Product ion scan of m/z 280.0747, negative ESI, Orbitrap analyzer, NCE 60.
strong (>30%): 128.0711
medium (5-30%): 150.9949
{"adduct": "[M-H]-", "neutral_mass": "281.0819", "candidate_formulas": "C14H16ClNO3 (+0.4 ppm), C12H12FN3O4 (+2.8 ppm), C9H17Cl2N5O (+3.4 ppm), C8H11N9OS (+4.4 ppm); 16 CHNOPSFCl formulas within 5 ppm", "formula": "C14H16ClNO3", "rdbe": "7", "groups": "carboxylic acid; amide; benzene ring; aryl chloride", "smiles": "O=C(O)CN(CC1CC1)C(=O)Cc1ccc(Cl)cc1"}
